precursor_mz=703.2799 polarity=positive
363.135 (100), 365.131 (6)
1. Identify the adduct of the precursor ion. [2M+Na]+
2. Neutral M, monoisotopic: 340.1457
3. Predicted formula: C16H24N2O4S
4. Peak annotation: 363.135 C16H24N2NaO4S+
5. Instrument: Bruker timsTOF Pro 2
6. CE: 60 eV
7. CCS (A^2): 261.0
